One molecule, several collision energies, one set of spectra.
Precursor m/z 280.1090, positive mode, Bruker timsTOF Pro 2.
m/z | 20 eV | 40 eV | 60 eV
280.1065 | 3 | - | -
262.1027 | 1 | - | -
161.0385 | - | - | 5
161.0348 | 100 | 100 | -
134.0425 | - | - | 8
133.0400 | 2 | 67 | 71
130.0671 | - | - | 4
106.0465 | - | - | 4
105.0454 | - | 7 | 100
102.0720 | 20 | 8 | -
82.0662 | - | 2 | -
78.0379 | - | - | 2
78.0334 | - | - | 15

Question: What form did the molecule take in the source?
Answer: [M+H]+
Question: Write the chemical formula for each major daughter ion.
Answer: 161.0348 C8H5N2O2+; 133.0400 C7H5N2O+; 102.0720 C5H9FN+; 78.0334 C5H4N+
Question: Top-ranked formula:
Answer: C13H14FN3O3
Question: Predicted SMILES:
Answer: O=C(c1ccc2[nH]c(=O)[nH]c2c1)N1CC(F)CC1CO
